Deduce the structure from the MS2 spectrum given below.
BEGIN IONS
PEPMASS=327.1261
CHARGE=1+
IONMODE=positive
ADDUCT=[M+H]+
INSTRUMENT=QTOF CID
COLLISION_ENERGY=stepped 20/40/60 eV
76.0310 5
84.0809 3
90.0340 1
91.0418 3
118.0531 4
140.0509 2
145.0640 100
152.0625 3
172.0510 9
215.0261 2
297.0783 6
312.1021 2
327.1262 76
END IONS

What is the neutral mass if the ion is [M+H]+? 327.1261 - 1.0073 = 326.1188 Da.
Formula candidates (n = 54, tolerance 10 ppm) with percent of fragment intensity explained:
C14H16F2N4O3 -0.7 ppm, 100%
C19H19ClN2O +0.7 ppm, 100%
C17H15FN4O2 +2.8 ppm, 100%
C20H14N4O +6.3 ppm, 100%
The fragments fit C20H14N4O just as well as C17H15FN4O2, but the true formula is C17H15FN4O2 (+2.8 ppm, RDBE 12).
Can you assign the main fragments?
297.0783 C15H10FN4O2+, loss of C2H6
172.0510 C9H6N3O+, loss of C8H10FNO
Here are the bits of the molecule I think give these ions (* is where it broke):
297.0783 *Oc1ccc(N(*)C(=O)c2ccc(-n3cnnc3)cc2)cc1F
172.0510 *C(=O)c1ccc(-n2cnnc2)cc1
Confirmed: COc1ccc(N(C)C(=O)c2ccc(-n3cnnc3)cc2)cc1F (C17H15FN4O2).
